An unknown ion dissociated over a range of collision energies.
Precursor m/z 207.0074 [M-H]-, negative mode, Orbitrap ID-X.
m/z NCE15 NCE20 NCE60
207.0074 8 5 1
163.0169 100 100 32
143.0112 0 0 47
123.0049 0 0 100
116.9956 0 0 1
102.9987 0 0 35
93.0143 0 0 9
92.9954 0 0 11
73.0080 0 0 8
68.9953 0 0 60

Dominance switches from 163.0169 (C7H3F4-) to 123.0049 (C7HF2-) across the collision energy range.
1. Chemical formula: C8H4F4O2
2. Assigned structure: O=C(O)c1ccc(F)cc1C(F)(F)F
3. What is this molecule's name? 4-Fluoro-2-(trifluoromethyl)benzoic acid
